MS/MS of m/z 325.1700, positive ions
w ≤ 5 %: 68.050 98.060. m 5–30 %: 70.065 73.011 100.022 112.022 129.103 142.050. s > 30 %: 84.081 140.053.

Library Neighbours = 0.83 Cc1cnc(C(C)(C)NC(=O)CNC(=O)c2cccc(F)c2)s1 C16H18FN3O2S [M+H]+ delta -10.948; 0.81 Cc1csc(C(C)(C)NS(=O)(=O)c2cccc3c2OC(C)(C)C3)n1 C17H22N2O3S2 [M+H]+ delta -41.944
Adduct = [M+H]+
Candidate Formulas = C15H24N4O2S (+2.2 ppm), C7H20F4N8O2 (-5.6 ppm), C12H28N4O2S2 (-8.2 ppm), C13H23F3N4S (+9.8 ppm); 32 CHNOPSFCl formulas within 10 ppm
Formula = C15H24N4O2S
Smiles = Cc1csc(C(C)(C)NCC(=O)NC2CCCCNC2=O)n1
Instrument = Bruker timsTOF Pro 2
Collision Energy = 60 eV
Ccs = 179.2
